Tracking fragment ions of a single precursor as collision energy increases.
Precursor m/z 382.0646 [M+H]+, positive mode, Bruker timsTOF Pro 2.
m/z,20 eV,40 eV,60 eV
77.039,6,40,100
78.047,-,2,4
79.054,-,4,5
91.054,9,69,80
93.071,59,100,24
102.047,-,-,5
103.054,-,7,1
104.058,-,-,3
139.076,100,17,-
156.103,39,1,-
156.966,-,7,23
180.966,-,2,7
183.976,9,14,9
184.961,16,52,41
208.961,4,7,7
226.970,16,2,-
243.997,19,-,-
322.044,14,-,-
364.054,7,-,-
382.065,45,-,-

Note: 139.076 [C8H11O2+] is the top peak at low CE, replaced by 77.039 [C6H5+] once the energy is high.
{"formula": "C17H20BrNO4", "smiles": "O=C(O)CC(NC(=O)C1CC12CCOCC2)c1ccc(Br)cc1"}
